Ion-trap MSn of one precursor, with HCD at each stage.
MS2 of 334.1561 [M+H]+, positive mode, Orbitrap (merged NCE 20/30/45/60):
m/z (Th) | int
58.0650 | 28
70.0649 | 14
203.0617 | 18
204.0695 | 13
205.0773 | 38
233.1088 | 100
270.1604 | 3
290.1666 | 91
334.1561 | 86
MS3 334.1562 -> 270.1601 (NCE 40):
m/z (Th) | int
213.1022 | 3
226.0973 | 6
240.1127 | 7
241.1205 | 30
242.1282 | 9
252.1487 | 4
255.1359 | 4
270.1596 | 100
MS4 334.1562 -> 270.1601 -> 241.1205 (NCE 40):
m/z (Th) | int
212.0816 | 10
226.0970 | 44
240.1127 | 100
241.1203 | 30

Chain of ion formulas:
C17H21FN3O3+ -(CHFO2)-> C16H20N3O+ -(C2H5)-> C14H15N3O+
Anyone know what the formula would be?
C17H20FN3O3
Inferred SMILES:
O=c1c(C(=O)O)cn(CC)c2cc(N3CCN(C)CC3)c(F)cc12
Can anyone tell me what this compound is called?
Pefloxacin
